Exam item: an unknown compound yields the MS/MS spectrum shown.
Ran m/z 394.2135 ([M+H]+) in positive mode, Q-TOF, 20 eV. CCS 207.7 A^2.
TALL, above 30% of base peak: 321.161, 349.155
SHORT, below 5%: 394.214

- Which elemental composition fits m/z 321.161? C20H21N2O2+
- Which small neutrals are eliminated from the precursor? C2H7N (dimethylamine or ethylamine) to 349.155
- What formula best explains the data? C23H27N3O3
- What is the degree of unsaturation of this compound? 12
- Suggested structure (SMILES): CN(C)C(=O)C1(NC(=O)c2cncc(-c3ccc4c(c3)CCO4)c2)CCCCC1
